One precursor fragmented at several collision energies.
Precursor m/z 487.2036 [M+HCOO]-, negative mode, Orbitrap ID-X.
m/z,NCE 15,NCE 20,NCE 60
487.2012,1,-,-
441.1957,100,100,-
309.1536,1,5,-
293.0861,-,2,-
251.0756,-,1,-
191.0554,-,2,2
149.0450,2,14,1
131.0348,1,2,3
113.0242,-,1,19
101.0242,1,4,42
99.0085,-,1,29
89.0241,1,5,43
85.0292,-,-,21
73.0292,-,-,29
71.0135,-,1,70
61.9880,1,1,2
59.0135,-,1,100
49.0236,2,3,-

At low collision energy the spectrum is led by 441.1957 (C18H33O12-); at high energy, 59.0135 (C2H3O2-) takes over.
formula: C18H34O12
smiles: CC(C)C(O)(CO)CCOC1OC(COC2OCC(O)(CO)C2O)C(O)C(O)C1O
